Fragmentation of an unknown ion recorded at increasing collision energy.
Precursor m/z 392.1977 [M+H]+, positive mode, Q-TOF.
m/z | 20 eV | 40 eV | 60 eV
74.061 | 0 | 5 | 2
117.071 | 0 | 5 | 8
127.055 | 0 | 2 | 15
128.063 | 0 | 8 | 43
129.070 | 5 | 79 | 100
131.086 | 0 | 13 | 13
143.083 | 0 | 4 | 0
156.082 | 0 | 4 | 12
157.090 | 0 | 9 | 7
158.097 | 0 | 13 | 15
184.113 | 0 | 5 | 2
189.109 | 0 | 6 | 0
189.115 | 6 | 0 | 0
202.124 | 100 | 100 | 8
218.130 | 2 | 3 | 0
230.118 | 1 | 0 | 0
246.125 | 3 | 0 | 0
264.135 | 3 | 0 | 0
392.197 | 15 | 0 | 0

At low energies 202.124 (C13H16NO+) dominates the spectrum; 129.070 (C10H9+) does so at high energies.
{"fragments": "202.124 C13H16NO+; 158.097 C11H12N+; 156.082 C11H10N+; 131.086 C10H11+; 129.070 C10H9+; 128.063 C10H8+; 127.055 C10H7+", "formula": "C23H25N3O3", "smiles": "c1cc(-c2noc(CN3CCOC4(CCc5ccccc54)C3)n2)ccc1OCC", "name": "4'-{[3-(4-ethoxyphenyl)-1,2,4-oxadiazol-5-yl]methyl}-2,3-dihydrospiro[indene-1,2'-morpholine]"}
